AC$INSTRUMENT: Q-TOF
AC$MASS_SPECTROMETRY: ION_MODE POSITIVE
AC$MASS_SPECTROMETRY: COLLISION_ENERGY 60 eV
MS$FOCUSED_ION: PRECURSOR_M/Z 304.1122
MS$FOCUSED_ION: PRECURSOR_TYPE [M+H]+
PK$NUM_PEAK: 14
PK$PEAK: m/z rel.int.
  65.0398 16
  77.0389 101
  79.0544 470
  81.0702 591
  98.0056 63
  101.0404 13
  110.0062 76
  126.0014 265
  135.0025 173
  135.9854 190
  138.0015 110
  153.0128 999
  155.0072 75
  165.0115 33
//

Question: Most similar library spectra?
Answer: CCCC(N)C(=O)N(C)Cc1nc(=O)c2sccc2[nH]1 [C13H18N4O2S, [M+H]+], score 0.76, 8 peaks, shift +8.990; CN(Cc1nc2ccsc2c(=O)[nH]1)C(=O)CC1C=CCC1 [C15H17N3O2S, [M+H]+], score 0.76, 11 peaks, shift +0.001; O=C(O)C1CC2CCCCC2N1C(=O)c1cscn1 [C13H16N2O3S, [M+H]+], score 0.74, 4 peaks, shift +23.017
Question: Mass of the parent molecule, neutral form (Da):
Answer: 303.1041
Question: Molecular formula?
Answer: C15H17N3O2S
Question: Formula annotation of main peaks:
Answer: 153.0128 C6H5N2OS+, 135.9854 C6H2NOS+, 135.0025 C6H3N2S+, 81.0702 C6H9+, 79.0544 C6H7+
Question: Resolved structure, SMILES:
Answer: CN(Cc1nc2ccsc2c(=O)[nH]1)C(=O)C1CC=CCC1
Question: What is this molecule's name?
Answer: N-methyl-N-({4-oxo-3H,4H-thieno[3,2-d]pyrimidin-2-yl}methyl)cyclohex-3-ene-1-carboxamide
